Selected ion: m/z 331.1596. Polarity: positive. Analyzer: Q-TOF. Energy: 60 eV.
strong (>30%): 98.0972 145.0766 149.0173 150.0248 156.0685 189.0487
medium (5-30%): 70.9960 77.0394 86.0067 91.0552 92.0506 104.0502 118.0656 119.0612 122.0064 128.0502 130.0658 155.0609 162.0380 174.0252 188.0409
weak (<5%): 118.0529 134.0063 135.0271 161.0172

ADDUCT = [M+H]+
FORMULA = C17H22N4OS
PRECURSOR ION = C17H23N4OS+
FRAGMENTS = 189.0487 C10H9N2S+; 150.0248 C7H6N2S+; 149.0173 C7H5N2S+
SMILES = CC1(C(N)=O)CCCCN1Cc1csc(Nc2ccccc2)n1
